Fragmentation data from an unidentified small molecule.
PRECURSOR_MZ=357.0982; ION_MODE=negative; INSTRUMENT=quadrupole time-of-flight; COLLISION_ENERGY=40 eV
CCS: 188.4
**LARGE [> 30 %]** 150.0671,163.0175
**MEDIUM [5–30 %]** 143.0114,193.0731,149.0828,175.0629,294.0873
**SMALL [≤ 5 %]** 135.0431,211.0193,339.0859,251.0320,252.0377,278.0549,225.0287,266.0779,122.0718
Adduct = [M-H]-
Precursor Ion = C15H13F4N4O2-
Formula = C15H14F4N4O2
Smiles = CC(C)c1n[nH]c(C(N)=O)c1NC(=O)c1cccc(C(F)(F)F)c1F
Name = 4-[2-fluoro-3-(trifluoromethyl)benzamido]-3-(propan-2-yl)-1H-pyrazole-5-carboxamide
